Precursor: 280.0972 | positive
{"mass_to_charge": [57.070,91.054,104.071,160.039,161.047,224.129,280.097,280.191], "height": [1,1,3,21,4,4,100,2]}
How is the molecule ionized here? [M+H]+
Neutral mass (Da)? 279.0895
Candidate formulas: C8H15FN5O3P (+1.0 ppm), C17H13NO3 (+1.4 ppm), C10H19ClN3O2P (-1.5 ppm), C6H16ClF2N5O3 (-3.8 ppm); 15 CHNOPSFCl formulas within 5 ppm
Neutral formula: C17H13NO3
Write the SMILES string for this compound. c1ccc(C(=O)COc2cccc3c(=O)[nH]ccc23)cc1
MS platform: Orbitrap ID-X
Which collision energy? NCE 20%
